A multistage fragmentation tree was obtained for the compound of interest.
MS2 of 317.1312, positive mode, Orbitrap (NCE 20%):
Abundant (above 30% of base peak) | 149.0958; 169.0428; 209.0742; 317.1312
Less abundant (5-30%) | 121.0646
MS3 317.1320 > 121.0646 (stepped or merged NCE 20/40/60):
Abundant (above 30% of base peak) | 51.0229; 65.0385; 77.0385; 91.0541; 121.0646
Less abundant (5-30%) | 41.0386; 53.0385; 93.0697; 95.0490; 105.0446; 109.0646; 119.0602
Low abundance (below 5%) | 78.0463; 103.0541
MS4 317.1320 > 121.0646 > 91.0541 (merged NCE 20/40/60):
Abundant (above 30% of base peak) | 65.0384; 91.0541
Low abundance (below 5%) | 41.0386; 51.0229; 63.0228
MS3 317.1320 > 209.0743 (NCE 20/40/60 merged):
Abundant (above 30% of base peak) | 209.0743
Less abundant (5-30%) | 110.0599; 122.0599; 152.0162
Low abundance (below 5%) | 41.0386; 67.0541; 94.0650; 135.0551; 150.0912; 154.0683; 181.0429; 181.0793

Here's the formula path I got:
C17H21N2O2S+ -(C9H12N2OS)-> C8H9O+ -(CH2O)-> C7H7+
C17H21N2O2S+ -(C7H8O)-> C10H13N2OS+
Q: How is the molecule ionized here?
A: [M+H]+
Q: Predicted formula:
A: C17H20N2O2S
Q: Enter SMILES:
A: Cc1ccc(OCCCSc2nc(=O)c3c([nH]2)CCC3)cc1
